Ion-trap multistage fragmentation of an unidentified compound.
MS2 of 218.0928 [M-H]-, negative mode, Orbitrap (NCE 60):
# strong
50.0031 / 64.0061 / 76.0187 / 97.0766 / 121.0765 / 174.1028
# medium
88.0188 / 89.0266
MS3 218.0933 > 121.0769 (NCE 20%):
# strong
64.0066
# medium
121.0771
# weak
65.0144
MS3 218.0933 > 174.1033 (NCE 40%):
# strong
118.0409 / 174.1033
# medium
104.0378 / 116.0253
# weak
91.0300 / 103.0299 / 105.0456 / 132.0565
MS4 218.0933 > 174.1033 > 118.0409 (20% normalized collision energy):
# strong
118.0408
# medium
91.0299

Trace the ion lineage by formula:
C11H12N3O2- -(CO2)-> C10H12N3- -(C4H8)-> C6H4N3-
{"formula": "C11H13N3O2", "smiles": "c12ncc(C(=O)O)cc1cnn2CC(C)C"}
